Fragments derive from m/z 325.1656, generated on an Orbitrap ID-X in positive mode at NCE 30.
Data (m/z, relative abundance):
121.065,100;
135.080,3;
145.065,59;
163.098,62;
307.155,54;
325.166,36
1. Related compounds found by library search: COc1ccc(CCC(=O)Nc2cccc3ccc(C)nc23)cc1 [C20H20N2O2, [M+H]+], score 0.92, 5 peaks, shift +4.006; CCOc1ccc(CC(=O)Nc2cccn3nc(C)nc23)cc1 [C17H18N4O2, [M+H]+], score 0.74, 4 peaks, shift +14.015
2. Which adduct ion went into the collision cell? [M+H]+
3. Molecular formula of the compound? C18H20N4O2
4. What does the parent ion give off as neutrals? H2O (water) to 307.155
5. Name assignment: N-{2-ETHYL-[1,2,4]TRIAZOLO[1,5-A]PYRIDIN-8-YL}-3-(4-METHOXYPHENYL)PROPANAMIDE
6. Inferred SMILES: c1(CC)nc2c(NC(=O)CCc3ccc(OC)cc3)cccn2n1
